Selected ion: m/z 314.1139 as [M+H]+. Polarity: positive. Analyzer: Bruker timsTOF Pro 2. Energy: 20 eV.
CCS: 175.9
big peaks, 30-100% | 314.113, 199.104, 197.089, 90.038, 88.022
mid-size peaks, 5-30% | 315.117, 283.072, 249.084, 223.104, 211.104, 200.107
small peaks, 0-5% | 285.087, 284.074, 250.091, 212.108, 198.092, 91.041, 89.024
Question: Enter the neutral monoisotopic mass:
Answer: 313.1060
Question: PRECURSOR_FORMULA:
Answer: C14H18F2N3OS+
Question: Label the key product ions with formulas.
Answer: 211.104 C11H13F2N2+, 199.104 C10H13F2N2+, 197.089 C10H11F2N2+, 90.038 C3H8NS+, 88.022 C3H6NS+
Question: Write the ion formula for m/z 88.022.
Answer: C3H6NS+
Question: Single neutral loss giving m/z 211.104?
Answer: C3H5NOS
Question: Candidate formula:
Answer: C14H17F2N3OS
Question: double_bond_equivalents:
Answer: 7
Question: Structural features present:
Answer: amide; secondary amine; aniline nitrogen; thioether; benzene ring; piperazine; aryl fluoride
Question: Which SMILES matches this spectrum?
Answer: O=C(C1CSCN1)N1CCN(c2cc(F)ccc2F)CC1
Question: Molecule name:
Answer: 1-(2,5-difluorophenyl)-4-(1,3-thiazolidine-4-carbonyl)piperazine
